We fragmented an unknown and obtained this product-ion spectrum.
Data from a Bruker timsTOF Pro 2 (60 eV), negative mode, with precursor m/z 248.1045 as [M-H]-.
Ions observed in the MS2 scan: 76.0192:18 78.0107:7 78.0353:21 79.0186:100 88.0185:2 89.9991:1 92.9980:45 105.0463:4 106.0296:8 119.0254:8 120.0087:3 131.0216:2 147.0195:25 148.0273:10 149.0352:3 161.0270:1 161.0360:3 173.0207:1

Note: [M-H]- assumed; M = 248.1045 + 1.0073 = 249.1118 Da.
Formula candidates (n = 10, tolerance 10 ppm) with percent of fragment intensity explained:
C12H15N3O3 +1.7 ppm, 84%
C9H16FN3O4 -2.8 ppm, 45%
C10H20NO4P -4.9 ppm, 42%
C7H16ClN7O +5.2 ppm, 47%
C10H12FN7 -8.2 ppm, 8%
The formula C12H15N3O3 best accounts for the observed fragments, at +1.7 ppm and RDBE 7.
So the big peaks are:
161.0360 C8H5N2O2-, loss of C4H9NO
148.0273 C7H4N2O2-, loss of C5H10NO
147.0195 C7H3N2O2-, loss of C5H11NO
120.0087 C6H2NO2-, loss of C6H12N2O
119.0254 C6H3N2O-, loss of C6H11NO2
105.0463 C6H5N2-, loss of C6H9NO3
Compound: o1c(C)c(C(=O)NCC(C)C)c2c(=O)[nH]cnc12; Formula: C12H15N3O3
